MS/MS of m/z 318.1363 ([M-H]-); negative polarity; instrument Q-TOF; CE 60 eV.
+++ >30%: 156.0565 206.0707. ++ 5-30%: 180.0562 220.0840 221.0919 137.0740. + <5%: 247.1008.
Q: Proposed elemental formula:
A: C18H17N5O
Q: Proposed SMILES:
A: Cc1cc(N2CCCC2C(N)=O)n2c(nc3ccccc32)c1C#N
